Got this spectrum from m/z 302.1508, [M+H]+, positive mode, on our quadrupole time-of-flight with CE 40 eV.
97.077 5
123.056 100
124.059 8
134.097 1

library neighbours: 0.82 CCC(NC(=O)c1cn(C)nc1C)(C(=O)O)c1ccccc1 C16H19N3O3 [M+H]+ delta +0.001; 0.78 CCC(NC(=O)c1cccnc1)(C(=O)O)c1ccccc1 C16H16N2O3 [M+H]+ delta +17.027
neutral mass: 301.1426
formula: C16H19N3O3
fragments: 123.056 C6H7N2O+, 97.077 C5H9N2+
smiles: c1(NC(=O)c2cnn(C)c2C)ccc(C(C)(C)C(=O)O)cc1
name: 2-[4-(1,5-dimethyl-1H-pyrazole-4-amido)phenyl]-2-methylpropanoic acid
